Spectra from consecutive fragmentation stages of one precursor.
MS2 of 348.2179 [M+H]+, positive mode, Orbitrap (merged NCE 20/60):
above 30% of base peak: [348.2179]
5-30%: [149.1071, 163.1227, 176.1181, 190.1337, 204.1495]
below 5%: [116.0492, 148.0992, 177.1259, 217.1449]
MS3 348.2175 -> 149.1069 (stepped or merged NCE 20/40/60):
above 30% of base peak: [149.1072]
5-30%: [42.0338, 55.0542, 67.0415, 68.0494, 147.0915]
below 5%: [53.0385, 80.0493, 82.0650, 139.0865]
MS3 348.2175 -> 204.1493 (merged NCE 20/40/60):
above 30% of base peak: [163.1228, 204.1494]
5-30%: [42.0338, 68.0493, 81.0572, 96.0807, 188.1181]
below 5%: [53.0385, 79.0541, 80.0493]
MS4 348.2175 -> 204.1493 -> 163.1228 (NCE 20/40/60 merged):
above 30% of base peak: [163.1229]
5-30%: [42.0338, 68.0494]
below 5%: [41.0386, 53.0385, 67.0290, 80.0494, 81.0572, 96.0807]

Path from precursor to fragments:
C21H26N5+ -(C12H13N3)-> C9H13N2+
C21H26N5+ -(C9H8N2)-> C12H18N3+ -(C2H3N)-> C10H15N2+
{"formula": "C21H25N5", "smiles": "Cc1nc(C2CC2)nc(N2CCN(Cc3ccc(C#N)cc3)CC2)c1C"}
